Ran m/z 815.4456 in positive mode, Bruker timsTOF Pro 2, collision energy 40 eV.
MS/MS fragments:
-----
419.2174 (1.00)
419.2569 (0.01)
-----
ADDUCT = [2M+Na]+
FORMULA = C21H28N6O2
FRAGMENTS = 419.2174 C21H28N6NaO2+
